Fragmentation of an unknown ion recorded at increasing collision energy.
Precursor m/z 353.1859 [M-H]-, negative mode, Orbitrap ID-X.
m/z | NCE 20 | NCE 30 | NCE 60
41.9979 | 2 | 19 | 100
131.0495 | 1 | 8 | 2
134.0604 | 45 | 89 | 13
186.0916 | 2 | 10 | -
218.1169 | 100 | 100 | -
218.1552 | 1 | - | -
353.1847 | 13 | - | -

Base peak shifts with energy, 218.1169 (C13H16NO2-) first, then 41.9979 (CNO-) at the top of the ramp.
Fragments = 218.1169 C13H16NO2-; 186.0916 C12H12NO-; 134.0604 C8H8NO-; 41.9979 CNO-
Formula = C21H26N2O3
Smiles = COCCCNC(=O)C(Cc1ccccc1)NC(=O)c1ccc(C)cc1
